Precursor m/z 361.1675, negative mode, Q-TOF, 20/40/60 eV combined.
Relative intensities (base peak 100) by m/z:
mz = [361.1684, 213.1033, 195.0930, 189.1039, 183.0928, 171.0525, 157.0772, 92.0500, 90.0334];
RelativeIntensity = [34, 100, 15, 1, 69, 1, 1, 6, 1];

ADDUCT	[M-H]-
NEUTRAL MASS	362.1743
PRECURSOR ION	C21H21N4O2-
FRAGMENTS	213.1033 C13H13N2O-, 195.0930 C13H11N2-, 183.0928 C12H11N2-
FORMULA	C21H22N4O2
RDBE	13
GROUPS	amide; benzene ring; pyridine; pyrazole
NAME	(2S,3S)-N-[(5-methylpyridin-3-yl)methyl]-2-(1-phenyl-1H-pyrazol-4-yl)oxolane-3-carboxamide
SMILES	Cc1cncc(CNC(=O)C2CCOC2c2cnn(-c3ccccc3)c2)c1
